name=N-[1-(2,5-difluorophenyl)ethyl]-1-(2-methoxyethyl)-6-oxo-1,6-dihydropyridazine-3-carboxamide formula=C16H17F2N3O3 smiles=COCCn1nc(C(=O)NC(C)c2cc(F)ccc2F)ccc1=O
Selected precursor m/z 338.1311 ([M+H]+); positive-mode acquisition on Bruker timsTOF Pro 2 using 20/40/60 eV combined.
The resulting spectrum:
BEGIN PEAKS
- 141.0521	1.00 C8H7F2+
- 166.0621	0.63
- 101.0394	0.45
- 121.0458	0.39
- 198.0883	0.28 C8H12N3O3+
- 306.1055	0.22 C15H14F2N3O2+
- 75.0234	0.07 C6H3+
- 123.0561	0.05
- 338.1315	0.04 C16H18F2N3O3+
- 181.0617	0.04 C8H9N2O3+
- 80.0135	0.04 C4H2NO+
- 129.0458	0.03
- 95.0290	0.03 C6H4F+
- 151.0514	0.02
END PEAKS
CCS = 181.9
